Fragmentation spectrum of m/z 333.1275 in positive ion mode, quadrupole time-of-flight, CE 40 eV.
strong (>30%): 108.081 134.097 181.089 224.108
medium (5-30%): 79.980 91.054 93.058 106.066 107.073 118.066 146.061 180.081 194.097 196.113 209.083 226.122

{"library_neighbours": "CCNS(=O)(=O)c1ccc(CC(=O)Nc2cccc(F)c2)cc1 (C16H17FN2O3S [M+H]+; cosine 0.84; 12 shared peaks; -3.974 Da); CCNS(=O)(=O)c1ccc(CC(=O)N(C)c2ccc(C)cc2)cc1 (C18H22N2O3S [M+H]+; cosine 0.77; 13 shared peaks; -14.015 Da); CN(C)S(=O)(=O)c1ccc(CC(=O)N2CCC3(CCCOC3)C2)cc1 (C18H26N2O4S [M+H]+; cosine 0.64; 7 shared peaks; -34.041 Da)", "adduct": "[M+H]+", "neutral_mass": "332.1195", "candidate_formulas": "C7H16ClF3N10 (+0.7 ppm), C17H20N2O3S (+2.3 ppm), C16H22ClFO4 (+3.5 ppm), C16H23Cl2FN2 (-6.0 ppm); 74 CHNOPSFCl formulas within 10 ppm", "formula": "C17H20N2O3S", "precursor_ion": "C17H21N2O3S+", "fragments": "224.108 C15H14NO+, 108.081 C7H10N+, 93.058 C6H7N+", "smiles": "CCNS(=O)(=O)c1ccc(CC(=O)Nc2ccccc2C)cc1"}
